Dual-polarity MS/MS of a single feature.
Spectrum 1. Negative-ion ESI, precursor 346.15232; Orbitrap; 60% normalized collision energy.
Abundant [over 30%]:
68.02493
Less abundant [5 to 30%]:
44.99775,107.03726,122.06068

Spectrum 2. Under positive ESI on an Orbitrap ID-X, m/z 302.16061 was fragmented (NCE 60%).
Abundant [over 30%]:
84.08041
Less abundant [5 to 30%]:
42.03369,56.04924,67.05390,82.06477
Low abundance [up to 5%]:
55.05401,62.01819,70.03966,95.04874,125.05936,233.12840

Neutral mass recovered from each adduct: 301.1541 from 346.15232 as [M+HCOO]-; 301.1533 from 302.16061 as [M+H]+.
Question: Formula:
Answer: C15H19N5O2
Question: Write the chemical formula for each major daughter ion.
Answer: from the [M+H]+ precursor, 84.08041 C5H10N+; 82.06477 C5H8N+; 67.05390 C5H7+; 56.04924 C3H6N+; 42.03369 C2H4N+
Question: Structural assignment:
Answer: COc1cccc(NC(=O)N2CCCC2Cn2cncn2)c1
